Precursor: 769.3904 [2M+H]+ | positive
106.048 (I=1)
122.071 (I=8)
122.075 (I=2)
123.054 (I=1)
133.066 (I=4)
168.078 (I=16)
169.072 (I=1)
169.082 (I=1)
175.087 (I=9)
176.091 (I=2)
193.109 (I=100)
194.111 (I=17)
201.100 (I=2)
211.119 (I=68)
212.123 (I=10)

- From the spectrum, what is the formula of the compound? C19H24N6O3
- Assign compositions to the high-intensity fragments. 211.119 C9H15N4O2+, 193.109 C9H13N4O+, 175.087 C10H11N2O+, 168.078 C7H10N3O2+, 122.071 C6H8N3+
- Elucidated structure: Cc1ccc(-c2nnc(C(C)Nc3cnn(CC(=O)NCCO)c3)o2)cc1C
- MS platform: Bruker timsTOF Pro 2
- CE: 60 eV
- Collision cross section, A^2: 274.6
